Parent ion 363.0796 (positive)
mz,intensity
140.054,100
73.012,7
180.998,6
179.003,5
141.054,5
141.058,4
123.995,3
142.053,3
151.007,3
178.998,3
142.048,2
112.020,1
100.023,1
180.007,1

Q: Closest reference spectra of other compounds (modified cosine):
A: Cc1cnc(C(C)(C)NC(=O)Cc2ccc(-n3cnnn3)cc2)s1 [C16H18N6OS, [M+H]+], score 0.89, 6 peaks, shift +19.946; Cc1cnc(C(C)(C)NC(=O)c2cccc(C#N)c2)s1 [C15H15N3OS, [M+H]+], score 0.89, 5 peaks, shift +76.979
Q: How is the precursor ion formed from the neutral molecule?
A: [M+H]+
Q: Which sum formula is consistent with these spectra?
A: C15H15ClN6OS
Q: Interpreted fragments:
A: 140.054 C7H10NS+; 123.995 C6H3ClN+
Q: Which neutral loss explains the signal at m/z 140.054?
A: C8H6ClN5O
Q: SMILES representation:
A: Cc1cnc(C(C)(C)NC(=O)c2ccc(-n3cnnn3)cc2Cl)s1
Q: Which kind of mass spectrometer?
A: Bruker timsTOF Pro 2
Q: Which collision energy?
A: 40 eV
Q: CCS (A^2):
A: 186.2
